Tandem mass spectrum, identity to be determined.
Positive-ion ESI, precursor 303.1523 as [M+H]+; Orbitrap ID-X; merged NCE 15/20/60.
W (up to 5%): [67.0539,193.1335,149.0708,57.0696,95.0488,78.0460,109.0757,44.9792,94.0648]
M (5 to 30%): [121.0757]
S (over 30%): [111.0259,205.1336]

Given [M+H]+, one obtains M = 303.1523 - 1.0073 = 302.1450 Da.
Formula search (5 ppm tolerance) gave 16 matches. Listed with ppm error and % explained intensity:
C17H22N2OS -0.9 ppm, 100%
C14H20F2N2O3 +2.7 ppm, 42%
C10H19FN8S +4.2 ppm, 75%
C14H23FN2O2S -4.6 ppm, 100%
Result: C17H22N2OS (-0.9 ppm, RDBE 8). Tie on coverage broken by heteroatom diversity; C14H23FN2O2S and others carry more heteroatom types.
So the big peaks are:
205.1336 C12H17N2O+, loss of C5H6S
193.1335 C11H17N2O+, loss of C6H6S
121.0757 C7H9N2+, loss of C10H14OS
111.0259 C6H7S+, loss of C11H16N2O
67.0539 C5H7+, loss of C12H16N2OS
Spectrum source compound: C(=O)(CC(C)C)Nc1cccc(NCc2ccc(C)s2)c1, C17H22N2OS.
